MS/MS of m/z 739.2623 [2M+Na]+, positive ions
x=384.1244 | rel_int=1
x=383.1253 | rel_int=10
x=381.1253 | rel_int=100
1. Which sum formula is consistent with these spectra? C16H23FN2O4S
2. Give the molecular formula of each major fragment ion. 381.1253 C16H23FN2NaO4S+
3. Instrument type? Bruker timsTOF Pro 2
4. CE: 40 eV
5. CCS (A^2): 264.7
